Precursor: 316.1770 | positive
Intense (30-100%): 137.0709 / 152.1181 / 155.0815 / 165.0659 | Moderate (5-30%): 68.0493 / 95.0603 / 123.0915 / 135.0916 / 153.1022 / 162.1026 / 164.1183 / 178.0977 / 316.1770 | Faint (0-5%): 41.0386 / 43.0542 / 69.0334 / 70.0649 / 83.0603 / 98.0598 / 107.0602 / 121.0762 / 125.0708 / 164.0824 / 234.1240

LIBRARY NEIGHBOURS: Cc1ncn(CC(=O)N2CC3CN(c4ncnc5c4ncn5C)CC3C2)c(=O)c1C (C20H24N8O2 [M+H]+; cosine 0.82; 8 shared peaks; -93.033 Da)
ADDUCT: [M+H]+
NEUTRAL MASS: 315.1695
CANDIDATE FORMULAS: C16H21N5O2 (+0.6 ppm), C11H22ClN9 (+3.3 ppm), C14H26N3O3P (-4.6 ppm); 12 CHNOPSFCl formulas within 5 ppm
FORMULA: C16H21N5O2
RDBE: 9
SMILES: C1C(Cn2cc(C)cn2)CN1C(=O)Cn1cnc(C)c(C)c1=O
INSTRUMENT: Orbitrap ID-X
COLLISION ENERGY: 45% (normalized)
